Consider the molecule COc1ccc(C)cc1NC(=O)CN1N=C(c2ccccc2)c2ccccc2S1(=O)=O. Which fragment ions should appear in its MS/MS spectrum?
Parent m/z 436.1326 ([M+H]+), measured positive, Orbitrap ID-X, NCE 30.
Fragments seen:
271.0534 (100), 150.0909 (54), 207.0913 (35), 138.0909 (8), 253.0427 (4), 180.0805 (3), 244.0424 (2)
